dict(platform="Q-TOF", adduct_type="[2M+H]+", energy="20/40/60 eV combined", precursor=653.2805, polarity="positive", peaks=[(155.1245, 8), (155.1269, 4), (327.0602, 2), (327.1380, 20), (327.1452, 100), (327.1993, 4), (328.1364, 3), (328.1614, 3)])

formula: C15H17F3N4O
name: N-{[4-methyl-5-(propan-2-yl)-4H-1,2,4-triazol-3-yl]methyl}-2-(2,4,5-trifluorophenyl)acetamide
smiles: CC(C)c1nnc(CNC(=O)Cc2cc(F)c(F)cc2F)n1C
